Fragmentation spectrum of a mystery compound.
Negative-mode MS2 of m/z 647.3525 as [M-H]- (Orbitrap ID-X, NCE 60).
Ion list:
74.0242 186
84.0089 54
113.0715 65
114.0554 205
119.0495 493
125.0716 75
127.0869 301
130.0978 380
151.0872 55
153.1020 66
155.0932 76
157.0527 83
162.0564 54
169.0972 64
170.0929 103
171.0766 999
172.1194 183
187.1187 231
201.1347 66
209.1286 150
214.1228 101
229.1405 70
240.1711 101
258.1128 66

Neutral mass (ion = [M-H]-): 647.3525 + 1.0073 = 648.3598 Da.
Filtering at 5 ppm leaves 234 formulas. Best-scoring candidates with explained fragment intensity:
C30H48N8O8 +0.4 ppm, 98%
C27H48F3N10O3P -0.4 ppm, 100%
C28H48ClF3N10O2 -0.7 ppm, 100%
Tie-break: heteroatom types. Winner C30H48N8O8 (+0.4 ppm, RDBE 11); runner-up C27H48F3N10O3P needs more element kinds.
Observed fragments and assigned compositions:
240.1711 C12H22N3O2-, loss of C18H25N5O6
214.1228 C14H16NO-, loss of C16H31N7O7
209.1286 C11H17N2O2-, loss of C19H30N6O6
114.0554 C5H8NO2-, loss of C25H39N7O6
74.0242 C2H4NO2-, loss of C28H43N7O6; glycinate
Fragment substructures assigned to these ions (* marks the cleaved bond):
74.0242 *NC(*)C(=O)O
Spectrum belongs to proctolin (C30H48N8O8); structure given as N(CCCC(N)C(=O)NC(Cc1ccc(O)cc1)C(=O)NC(CC(C)C)C(=O)N1CCCC1C(=O)NC(C(=O)O)C(C)O)=C(N)N.
Class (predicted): Organic Polymers / Polypeptides
